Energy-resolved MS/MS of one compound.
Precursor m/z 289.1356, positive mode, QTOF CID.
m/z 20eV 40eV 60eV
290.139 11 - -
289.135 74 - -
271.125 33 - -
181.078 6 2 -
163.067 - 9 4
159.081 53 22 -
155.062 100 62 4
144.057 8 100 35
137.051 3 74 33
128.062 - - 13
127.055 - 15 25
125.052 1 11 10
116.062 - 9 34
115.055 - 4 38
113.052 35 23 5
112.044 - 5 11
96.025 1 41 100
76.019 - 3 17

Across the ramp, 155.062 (C7H8FN2O+) is the base peak at the low end and 96.025 (C5H3FN+) at the high end.
{"adduct": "[M+H]+", "formula": "C16H17FN2O2", "smiles": "COc1cccc(C2CC(O)CN2c2ccc(F)cn2)c1", "name": "1-(5-fluoropyridin-2-yl)-5-(3-methoxyphenyl)pyrrolidin-3-ol"}
